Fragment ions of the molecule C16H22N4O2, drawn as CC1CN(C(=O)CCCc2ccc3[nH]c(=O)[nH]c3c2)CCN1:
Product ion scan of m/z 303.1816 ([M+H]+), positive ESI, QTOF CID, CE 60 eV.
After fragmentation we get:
84.0807 79
101.1070 130
115.0546 65
130.0650 76
134.0476 65
143.0733 104
147.0556 999
161.0712 128
Ion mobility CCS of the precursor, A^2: 168.0
